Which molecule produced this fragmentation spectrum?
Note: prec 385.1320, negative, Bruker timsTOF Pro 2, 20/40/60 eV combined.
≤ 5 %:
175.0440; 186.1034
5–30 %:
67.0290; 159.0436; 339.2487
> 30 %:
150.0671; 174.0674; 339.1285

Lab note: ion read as [M+HCOO]-, so M = 385.1320 - 44.9982 = 340.1338 Da.
Formula: C18H17FN4O2, +0.7 ppm, RDBE 12 (one of 60 candidates at 10 ppm).
Fragment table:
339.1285 C18H16FN4O2-, loss of formic acid from the adduct (CH2O2)
186.1034 C11H12N3-, loss of C8H6FNO4
150.0671 C7H8N3O-, loss of C12H10FNO3
67.0290 C3H3N2-, loss of C16H15FN2O4
Rough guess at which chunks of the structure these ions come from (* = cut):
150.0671 *NC(=O)NCc1ccccn1
The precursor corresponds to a C18H17FN4O2 species with structure O=C(NCCc1coc(-c2ccc(F)cc2)n1)NCc1ccccn1.
